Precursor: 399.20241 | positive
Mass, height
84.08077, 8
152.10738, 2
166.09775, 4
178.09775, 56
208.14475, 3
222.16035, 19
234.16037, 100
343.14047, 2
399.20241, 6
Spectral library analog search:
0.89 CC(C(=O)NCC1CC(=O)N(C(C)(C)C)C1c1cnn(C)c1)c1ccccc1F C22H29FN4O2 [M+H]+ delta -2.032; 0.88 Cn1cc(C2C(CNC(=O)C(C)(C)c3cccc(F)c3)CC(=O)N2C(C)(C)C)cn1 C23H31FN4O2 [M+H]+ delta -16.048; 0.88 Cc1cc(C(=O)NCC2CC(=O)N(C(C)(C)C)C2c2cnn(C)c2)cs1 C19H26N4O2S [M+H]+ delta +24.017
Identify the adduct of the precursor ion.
[M+H]+
Monoisotopic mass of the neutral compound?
398.1954
Provide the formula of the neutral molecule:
C21H26N4O4
Molecule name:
rac-3-({[(2R,3S)-1-tert-butyl-2-(1-methyl-1H-pyrazol-4-yl)-5-oxopyrrolidin-3-yl]methyl}carbamoyl)benzoic acid
Elucidated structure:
Cn1cc(C2C(CNC(=O)c3cccc(C(=O)O)c3)CC(=O)N2C(C)(C)C)cn1
Which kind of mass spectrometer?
Orbitrap ID-X
Energy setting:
NCE 15%
